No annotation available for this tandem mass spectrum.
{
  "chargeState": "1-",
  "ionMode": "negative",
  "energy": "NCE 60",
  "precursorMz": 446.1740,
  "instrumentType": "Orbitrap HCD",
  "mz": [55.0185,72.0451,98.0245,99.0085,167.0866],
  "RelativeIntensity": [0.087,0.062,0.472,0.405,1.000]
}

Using [M+Cl]-, the arithmetic 446.1740 - 34.9694 gives 411.2046 Da for M.
36 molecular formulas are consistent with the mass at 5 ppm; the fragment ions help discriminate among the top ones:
C24H29NO5 +0.1 ppm, 100%
C22H31F2NO2S +0.6 ppm, 100%
C17H29N7O3S -1.6 ppm, 100%
C18H30N5O4P +2.6 ppm, 100%
C17H26FN7O4 +3.8 ppm, 100%
Parsimony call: C24H29NO5 (+0.1 ppm, RDBE 11) beats C17H29N7O3S, which covers the fragments equally but needs more heteroatom kinds.
Fragments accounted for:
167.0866 C13H11-, loss of C11H18ClNO5
99.0085 C4H3O3-, loss of C20H26ClNO2
98.0245 C4H4NO2-, loss of C20H25ClO3
72.0451 C3H6NO-, loss of C21H23ClO4
55.0185 C3H3O-, loss of C21H26ClNO4
Which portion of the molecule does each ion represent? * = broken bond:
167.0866 *Cc1ccc(-c2ccccc2)cc1
99.0085 *C(=O)CCC(=O)O
98.0245 *NC(=O)CCC(*)=O
72.0451 *CCC(=O)N*
The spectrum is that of Sacubitril, C24H29NO5, SMILES CCOC(=O)C(C)CC(Cc1ccc(-c2ccccc2)cc1)NC(=O)CCC(=O)O.
Which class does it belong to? Biphenyls and derivatives
